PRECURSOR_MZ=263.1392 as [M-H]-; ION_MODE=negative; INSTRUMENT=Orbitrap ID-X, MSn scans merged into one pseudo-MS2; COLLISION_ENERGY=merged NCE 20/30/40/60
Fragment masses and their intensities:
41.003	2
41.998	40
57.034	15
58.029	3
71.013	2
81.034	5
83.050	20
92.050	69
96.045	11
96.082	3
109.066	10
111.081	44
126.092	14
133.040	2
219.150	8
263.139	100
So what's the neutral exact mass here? 264.1474
Which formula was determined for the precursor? C14H19N2O3-
Peak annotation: 111.081 C7H11O-; 92.050 C6H6N-; 83.050 C5H7O-; 57.034 C3H5O-; 41.998 CNO-
Which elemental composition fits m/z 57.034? C3H5O-
Which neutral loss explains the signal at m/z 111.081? C7H8N2O2
Do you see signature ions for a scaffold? 41.998 = cyanate
Determine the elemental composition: C14H20N2O3
How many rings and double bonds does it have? 6
Is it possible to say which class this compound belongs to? Benzene and substituted derivatives
Classify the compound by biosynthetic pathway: Amino acids and Peptides / Small peptides / Dipeptides
Which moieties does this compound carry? amide; benzene ring
Give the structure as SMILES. c1ccccc1NC(=O)CCCCCCC(=O)NO
Name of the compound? Vorinostat
